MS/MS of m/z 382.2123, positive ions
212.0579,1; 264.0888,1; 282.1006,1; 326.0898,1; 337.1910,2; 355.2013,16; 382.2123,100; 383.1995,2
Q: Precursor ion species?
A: [M+H]+
Q: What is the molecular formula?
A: C22H27N3O3
Q: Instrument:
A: Orbitrap ID-X
Q: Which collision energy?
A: NCE 20
